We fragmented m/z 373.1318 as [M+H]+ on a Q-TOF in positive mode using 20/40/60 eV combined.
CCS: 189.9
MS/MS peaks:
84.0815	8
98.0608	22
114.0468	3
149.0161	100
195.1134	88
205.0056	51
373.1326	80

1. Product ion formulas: 205.0056 C11H6ClO2+; 195.1134 C10H15N2O2+; 149.0161 C9H6Cl+; 98.0608 C5H8NO+; 84.0815 C5H10N+
2. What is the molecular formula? C20H21ClN2O3
3. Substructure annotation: amide; benzene ring; pyrrolidine; furan; aryl chloride
4. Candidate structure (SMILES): O=C(c1ccc(-c2ccccc2Cl)o1)N1CCC(C(=O)N2CCCC2)C1
